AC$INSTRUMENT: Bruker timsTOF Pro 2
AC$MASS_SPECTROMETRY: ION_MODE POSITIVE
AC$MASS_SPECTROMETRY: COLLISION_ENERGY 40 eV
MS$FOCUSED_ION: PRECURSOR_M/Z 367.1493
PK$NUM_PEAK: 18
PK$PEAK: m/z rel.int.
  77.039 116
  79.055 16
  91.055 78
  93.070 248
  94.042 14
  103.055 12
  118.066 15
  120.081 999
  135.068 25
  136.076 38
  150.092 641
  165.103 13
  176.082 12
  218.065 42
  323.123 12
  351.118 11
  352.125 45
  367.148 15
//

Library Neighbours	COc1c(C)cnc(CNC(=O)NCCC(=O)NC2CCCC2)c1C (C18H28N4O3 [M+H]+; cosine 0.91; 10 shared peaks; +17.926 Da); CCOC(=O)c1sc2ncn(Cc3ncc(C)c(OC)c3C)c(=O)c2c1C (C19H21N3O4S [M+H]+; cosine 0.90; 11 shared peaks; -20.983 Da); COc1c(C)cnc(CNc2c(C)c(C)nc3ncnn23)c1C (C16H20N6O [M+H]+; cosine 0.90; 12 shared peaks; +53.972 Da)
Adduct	[M+H]+
Candidate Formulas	C12H23ClN6O5 (+0.5 ppm), C16H17F3N6O (+1.2 ppm), C20H21F3O3 (-6.2 ppm), C10H22ClF3N6O3 (+7.2 ppm); 96 CHNOPSFCl formulas within 10 ppm
Formula	C16H17F3N6O
Precursor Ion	C16H18F3N6O+
Smiles	COc1c(C)cnc(CN(C)c2cc(C(F)(F)F)nc3ncnn23)c1C
